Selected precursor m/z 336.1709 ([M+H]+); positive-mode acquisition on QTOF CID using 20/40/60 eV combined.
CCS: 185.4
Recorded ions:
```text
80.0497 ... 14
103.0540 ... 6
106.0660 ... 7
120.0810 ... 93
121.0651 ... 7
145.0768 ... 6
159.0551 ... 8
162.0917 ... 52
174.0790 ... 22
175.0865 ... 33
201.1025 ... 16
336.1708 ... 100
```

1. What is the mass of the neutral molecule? 335.1634
2. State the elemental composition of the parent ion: C20H22N3O2+
3. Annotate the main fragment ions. 201.1025 C12H13N2O+, 175.0865 C10H11N2O+, 174.0790 C10H10N2O+, 162.0917 C10H12NO+, 120.0810 C8H10N+
4. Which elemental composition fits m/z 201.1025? C12H13N2O+
5. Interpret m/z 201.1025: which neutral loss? C8H9NO
6. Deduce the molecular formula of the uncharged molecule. C20H21N3O2
7. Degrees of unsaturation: 12
8. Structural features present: amide; aniline nitrogen; benzene ring
9. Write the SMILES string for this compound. CC(=O)Nc1ccc(C(C)Nc2ccc3nc(C4CC4)oc3c2)cc1
